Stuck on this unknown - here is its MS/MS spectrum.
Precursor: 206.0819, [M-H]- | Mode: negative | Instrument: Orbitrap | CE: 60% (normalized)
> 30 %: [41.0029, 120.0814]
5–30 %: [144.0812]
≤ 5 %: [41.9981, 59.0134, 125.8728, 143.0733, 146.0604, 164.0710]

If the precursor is [M-H]-, then M = 206.0819 + 1.0073 = 207.0892 Da.
Against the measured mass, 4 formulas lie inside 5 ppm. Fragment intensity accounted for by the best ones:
C9H15F2NS -0.7 ppm, 44%
C11H13NO3 -1.8 ppm, 98%
C6H14ClN5O +2.4 ppm, 48%
C5H14N5O2P +3.2 ppm, 51%
Unlike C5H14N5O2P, C11H13NO3 can explain m/z 144.0812, namely as C10H10N-.
We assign C11H13NO3, which fits the MS/MS peaks best (-1.8 ppm; RDBE = 6).
Fragment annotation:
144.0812 C10H10N-, loss of CH2O3
120.0814 C8H10N-, loss of C3H2O3
41.9981 CNO-, loss of C10H12O2; cyanate
41.0029 C2HO-, loss of C9H11NO2
Matched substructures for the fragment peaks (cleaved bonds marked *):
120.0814 *Nc1c(*)cc(C)cc1C
Spectrum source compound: CC(=O)Nc1c(C)cc(C)cc1C(=O)O, C11H13NO3.
